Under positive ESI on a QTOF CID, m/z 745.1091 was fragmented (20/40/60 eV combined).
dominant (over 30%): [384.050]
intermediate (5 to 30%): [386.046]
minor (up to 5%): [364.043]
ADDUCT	[2M+Na]+
FORMULA	C15H14F3NO4S
